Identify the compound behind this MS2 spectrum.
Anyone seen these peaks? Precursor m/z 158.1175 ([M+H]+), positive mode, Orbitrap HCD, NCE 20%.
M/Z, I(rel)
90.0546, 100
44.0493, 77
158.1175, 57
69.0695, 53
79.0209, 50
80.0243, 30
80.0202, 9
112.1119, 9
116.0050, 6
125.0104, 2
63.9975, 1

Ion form [M+H]+; neutral M computed as 158.1175 - 1.0073 = 157.1102.
Unique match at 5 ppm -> C8H15NO2 (-0.4 ppm, RDBE = 2)
Going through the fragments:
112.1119 C7H14N+, loss of formic acid (or H2O + CO) (CH2O2)
90.0546 C3H8NO2+, loss of C5H8
69.0695 C5H9+, loss of C3H7NO2
44.0493 C2H6N+, loss of C6H10O2
Observed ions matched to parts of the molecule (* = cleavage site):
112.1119 *C(C)NC1CCCC1
90.0546 *NC(C)C(=O)O
69.0695 *C1CCCC1
Assigned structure CC(NC1CCCC1)C(=O)O; molecular formula C8H15NO2.
